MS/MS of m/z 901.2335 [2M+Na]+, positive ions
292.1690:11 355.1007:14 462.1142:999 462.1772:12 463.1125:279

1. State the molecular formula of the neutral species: C19H25N3O5S2
2. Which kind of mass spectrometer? Bruker timsTOF Pro 2
3. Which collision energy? stepped 20/40/60 eV
4. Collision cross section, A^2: 290.7
